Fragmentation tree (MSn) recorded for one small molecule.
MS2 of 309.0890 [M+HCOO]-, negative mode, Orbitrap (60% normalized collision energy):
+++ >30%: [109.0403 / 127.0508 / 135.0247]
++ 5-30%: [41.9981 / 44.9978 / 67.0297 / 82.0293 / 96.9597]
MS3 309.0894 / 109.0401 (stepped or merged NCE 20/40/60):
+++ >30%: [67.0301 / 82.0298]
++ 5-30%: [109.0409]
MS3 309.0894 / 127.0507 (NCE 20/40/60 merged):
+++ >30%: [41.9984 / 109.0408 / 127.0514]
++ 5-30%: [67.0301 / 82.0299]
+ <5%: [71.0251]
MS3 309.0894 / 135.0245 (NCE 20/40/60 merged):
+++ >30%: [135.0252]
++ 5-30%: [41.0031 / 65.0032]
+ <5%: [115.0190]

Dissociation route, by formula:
C14H14FN2O5-, minus C9H9FO4 gives C5H5N2O-
C14H14FN2O5-, minus C9H7FO3 gives C5H7N2O2-
Question: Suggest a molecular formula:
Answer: C13H13FN2O3
Question: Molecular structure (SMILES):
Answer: O=C1CCC(NC(=O)Cc2ccc(F)cc2)C(=O)N1
